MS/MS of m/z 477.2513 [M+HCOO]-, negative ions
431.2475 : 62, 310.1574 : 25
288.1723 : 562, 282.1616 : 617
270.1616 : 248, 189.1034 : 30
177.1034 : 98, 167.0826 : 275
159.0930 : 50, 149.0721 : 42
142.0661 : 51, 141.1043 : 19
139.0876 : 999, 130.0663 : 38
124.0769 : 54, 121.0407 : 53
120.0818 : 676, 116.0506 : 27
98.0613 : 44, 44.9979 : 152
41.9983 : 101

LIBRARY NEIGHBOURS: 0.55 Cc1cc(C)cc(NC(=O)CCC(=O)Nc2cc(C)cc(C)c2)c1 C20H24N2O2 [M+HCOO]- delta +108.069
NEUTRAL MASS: 432.2525
CANDIDATE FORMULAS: C20H37ClF4N2O (+0.1 ppm), C26H32N4O2 (+1.3 ppm), C16H38F2N6OS2 (+3.3 ppm), C23H38F2O3S (+4.9 ppm); 42 CHNOPSFCl formulas within 5 ppm
FORMULA: C26H32N4O2
DIAGNOSTIC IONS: 41.9983 = cyanate
SMILES: Cc1cc(C)cc(NC(=O)CN2CCC(C(=O)NCCc3c[nH]c4ccccc34)CC2)c1
INSTRUMENT: Orbitrap ID-X
COLLISION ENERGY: 60% (normalized)
